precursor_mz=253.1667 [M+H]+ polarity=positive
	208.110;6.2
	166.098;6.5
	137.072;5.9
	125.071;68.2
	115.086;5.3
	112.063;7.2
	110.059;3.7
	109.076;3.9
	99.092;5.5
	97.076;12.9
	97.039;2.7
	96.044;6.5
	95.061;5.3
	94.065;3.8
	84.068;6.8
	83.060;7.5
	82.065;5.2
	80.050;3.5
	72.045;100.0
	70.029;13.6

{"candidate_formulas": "C9H21FN4O3 (-1.4 ppm), C12H20N4O2 (+3.2 ppm), C7H21ClN8 (+6.6 ppm), C11H24O6 (+8.5 ppm); 6 CHNOPSFCl formulas within 10 ppm", "formula": "C12H20N4O2", "fragments": "125.071 C6H9N2O+; 112.063 C5H8N2O+; 97.076 C5H9N2+; 96.044 C5H6NO+; 84.068 C4H8N2+; 83.060 C4H7N2+; 72.045 C3H6NO+; 70.029 C3H4NO+", "smiles": "Cc1cc(CN2CCN(C(=O)N(C)C)CC2)no1", "instrument": "Bruker timsTOF Pro 2", "collision_energy": "40 eV", "ccs": "157.1"}
